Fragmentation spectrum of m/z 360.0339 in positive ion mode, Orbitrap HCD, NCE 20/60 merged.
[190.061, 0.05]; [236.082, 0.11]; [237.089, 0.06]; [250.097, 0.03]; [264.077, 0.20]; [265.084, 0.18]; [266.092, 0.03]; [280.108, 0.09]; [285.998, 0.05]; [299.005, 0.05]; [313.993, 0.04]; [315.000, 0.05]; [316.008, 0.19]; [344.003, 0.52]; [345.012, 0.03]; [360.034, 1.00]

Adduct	[M+H]+
Formula	C16H14BrN3O2
Precursor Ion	C16H15BrN3O2+
Fragments	344.003 C15H11BrN3O2+, 316.008 C14H11BrN3O+, 264.077 C15H10N3O2+
Smiles	COc1cc2ncnc(Nc3cccc(Br)c3)c2cc1OC
